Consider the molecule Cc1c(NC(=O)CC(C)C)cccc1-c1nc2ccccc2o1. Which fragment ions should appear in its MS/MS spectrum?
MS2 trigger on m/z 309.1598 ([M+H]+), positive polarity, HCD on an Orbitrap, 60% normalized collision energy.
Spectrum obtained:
225.102|100(C14H13N2O+)  210.079|22(C13H10N2O+)  208.076|5(C14H10NO+)  197.107|3(C13H13N2+)  132.068|10  106.065|8(C7H8N+)  57.070|34(C4H9+)
